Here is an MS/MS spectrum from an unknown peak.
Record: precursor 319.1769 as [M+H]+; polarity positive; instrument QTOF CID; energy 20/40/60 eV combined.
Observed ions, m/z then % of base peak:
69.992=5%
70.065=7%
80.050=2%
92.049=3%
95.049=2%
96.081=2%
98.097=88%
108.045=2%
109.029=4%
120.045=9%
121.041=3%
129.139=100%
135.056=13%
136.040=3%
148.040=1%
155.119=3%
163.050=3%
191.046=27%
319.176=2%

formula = C16H22N4O3
groups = tertiary amine; urea; piperidine; furan
smiles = Cc1occc1-c1cc(NC(=O)N(C)C2CCN(C)CC2)no1
